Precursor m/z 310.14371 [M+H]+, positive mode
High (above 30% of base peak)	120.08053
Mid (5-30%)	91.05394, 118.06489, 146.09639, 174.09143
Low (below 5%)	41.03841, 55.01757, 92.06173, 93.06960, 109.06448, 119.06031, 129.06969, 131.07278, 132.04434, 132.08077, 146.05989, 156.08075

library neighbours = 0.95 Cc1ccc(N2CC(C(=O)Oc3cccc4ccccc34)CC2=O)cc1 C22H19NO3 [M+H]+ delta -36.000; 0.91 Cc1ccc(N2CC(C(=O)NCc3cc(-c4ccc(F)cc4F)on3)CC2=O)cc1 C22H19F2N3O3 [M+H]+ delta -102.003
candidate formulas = C19H19NO3 (-0.2 ppm), C11H20F5NO3 (+0.3 ppm), C10H21FN5O3P (-0.6 ppm); 18 CHNOPSFCl formulas within 5 ppm
formula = C19H19NO3
precursor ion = C19H20NO3+
fragments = 174.09143 C11H12NO+; 120.08053 C8H10N+; 91.05394 C7H7+
name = 4-methylphenyl 1-(4-methylphenyl)-5-oxopyrrolidine-3-carboxylate
smiles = Cc1ccc(OC(=O)C2CC(=O)N(c3ccc(C)cc3)C2)cc1
instrument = Orbitrap ID-X
collision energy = NCE 60%
